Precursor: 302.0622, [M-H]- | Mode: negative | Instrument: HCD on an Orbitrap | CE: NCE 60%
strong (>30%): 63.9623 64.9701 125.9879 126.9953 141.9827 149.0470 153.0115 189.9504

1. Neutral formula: C13H18ClNO3S
2. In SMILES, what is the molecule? CCOc1cc(S(=O)(=O)NC2CCCC2)ccc1Cl
3. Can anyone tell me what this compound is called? 4-chloro-N-cyclopentyl-3-ethoxybenzenesulfonamide
